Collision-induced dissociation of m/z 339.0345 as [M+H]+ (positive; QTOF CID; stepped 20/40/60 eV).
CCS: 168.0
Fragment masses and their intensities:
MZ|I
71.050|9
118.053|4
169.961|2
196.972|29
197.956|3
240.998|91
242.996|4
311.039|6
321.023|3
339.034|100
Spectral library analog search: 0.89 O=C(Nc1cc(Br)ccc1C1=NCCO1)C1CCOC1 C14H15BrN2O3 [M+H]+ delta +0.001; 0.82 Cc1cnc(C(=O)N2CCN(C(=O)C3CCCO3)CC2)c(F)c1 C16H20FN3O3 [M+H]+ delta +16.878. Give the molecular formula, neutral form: C14H15BrN2O3. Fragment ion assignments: 321.023 C14H14BrN2O2+; 311.039 C13H16BrN2O2+; 240.998 C9H10BrN2O+; 196.972 C7H6BrN2+; 71.050 C4H7O+. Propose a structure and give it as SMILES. C1COC(c2ccc(Br)cc2NC(=O)C2CCCO2)=N1. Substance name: (2S)-N-[5-bromo-2-(4,5-dihydro-1,3-oxazol-2-yl)phenyl]oxolane-2-carboxamide.
